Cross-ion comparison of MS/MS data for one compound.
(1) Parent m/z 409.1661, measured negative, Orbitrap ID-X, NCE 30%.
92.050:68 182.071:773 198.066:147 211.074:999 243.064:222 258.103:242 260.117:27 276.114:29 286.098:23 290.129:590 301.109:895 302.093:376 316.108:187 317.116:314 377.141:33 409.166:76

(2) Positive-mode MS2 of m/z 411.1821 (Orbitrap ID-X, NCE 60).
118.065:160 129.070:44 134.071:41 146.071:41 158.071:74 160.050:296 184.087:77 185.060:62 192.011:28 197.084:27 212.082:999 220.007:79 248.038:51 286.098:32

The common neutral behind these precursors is 410.1734 from 409.1661 as [M-H]-, 410.1748 from 411.1821 as [M+H]+.
formula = C25H22N4O2
fragments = from the [M+H]+ precursor, 212.082 C12H10N3O+; 185.060 C12H9O2+; 184.087 C11H10N3+; 129.070 C10H9+; 118.065 C8H8N+
smiles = COc1ccccc1C1C(C(=O)Nc2ccccc2)=C(C)Nc2nc3ccccc3n21
name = 4-(2-methoxyphenyl)-2-methyl-N-phenyl-1,4-dihydropyrimido[1,2-a]benzimidazole-3-carboxamide
